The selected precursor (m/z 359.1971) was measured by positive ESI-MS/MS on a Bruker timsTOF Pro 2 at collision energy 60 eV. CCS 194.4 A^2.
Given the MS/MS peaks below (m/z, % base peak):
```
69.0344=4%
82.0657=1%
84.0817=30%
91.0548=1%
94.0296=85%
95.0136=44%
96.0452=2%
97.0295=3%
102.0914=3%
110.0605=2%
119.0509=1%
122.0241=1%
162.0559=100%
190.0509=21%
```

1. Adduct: [M+H]+
2. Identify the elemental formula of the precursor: C20H27N2O4+
3. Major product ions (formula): 190.0509 C10H8NO3+; 162.0559 C9H8NO2+; 94.0296 C5H4NO+; 84.0817 C5H10N+; 69.0344 C4H5O+
4. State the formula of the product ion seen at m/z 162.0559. C9H8NO2+
5. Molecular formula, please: C20H26N2O4
6. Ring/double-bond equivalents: 9
7. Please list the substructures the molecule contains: amide; piperidine; furan
8. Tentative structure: Cc1oc(-c2ccco2)nc1CC(=O)N1CCC(OC2CCCC2)CC1
